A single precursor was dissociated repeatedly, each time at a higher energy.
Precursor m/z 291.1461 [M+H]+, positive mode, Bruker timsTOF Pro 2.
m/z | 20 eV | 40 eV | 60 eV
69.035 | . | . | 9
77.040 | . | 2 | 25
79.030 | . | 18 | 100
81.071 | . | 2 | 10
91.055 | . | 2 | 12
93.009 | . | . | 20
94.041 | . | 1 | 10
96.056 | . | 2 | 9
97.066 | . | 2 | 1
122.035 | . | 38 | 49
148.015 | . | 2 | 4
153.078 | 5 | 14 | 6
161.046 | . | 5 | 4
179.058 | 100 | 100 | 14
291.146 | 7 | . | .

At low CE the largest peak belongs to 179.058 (C7H7N4O2+); by high CE, 79.030 (C4H3N2+) is largest.
Question: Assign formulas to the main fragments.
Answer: 179.058 C7H7N4O2+; 153.078 C6H9N4O+; 122.035 C5H4N3O+; 91.055 C7H7+; 81.071 C6H9+; 79.030 C4H3N2+; 77.040 C6H5+
Question: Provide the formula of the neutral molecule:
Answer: C14H18N4O3
Question: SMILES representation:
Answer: n1nc(C(=O)NC)ccc1NC(=O)C1CCOC1C1CC1
